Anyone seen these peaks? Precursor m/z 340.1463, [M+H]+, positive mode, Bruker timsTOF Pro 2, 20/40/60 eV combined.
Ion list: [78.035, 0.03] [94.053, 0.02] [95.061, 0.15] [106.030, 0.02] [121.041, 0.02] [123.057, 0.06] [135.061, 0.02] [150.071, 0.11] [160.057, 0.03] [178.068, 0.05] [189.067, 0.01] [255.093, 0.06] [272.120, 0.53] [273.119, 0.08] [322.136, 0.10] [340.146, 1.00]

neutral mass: 339.1383
precursor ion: C19H19FN3O2+
fragments: 322.136 C19H17FN3O+; 272.120 C15H15FN3O+; 255.093 C15H12FN2O+; 178.068 C10H9FNO+; 150.071 C9H9FN+
neutral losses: H2O (water) to 322.136
formula: C19H18FN3O2
rdbe: 12
groups: amide, benzene ring, pyridine, aryl fluoride
smiles: O=C(Nc1cc(C(=O)N2CCc3cc(F)ccc3C2)ccn1)C1CC1
name: N-[4-(6-fluoro-1,2,3,4-tetrahydroisoquinoline-2-carbonyl)pyridin-2-yl]cyclopropanecarboxamide
